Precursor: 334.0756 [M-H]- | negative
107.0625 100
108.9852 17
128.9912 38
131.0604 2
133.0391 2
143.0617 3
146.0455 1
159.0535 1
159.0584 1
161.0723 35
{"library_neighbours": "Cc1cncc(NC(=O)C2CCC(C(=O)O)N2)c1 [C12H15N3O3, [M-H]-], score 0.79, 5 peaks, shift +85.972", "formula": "C16H15ClFN3O2", "fragments": "161.0723 C9H9N2O-; 128.9912 C6H3ClF-; 108.9852 C6H2Cl-", "groups": "amide, benzene ring, pyridine, aryl fluoride, aryl chloride", "smiles": "c1nc(NC(=O)CCNC(=O)c2ccc(Cl)cc2F)ccc1C", "instrument": "Bruker timsTOF Pro 2", "collision_energy": "40 eV", "ccs": "177.5"}
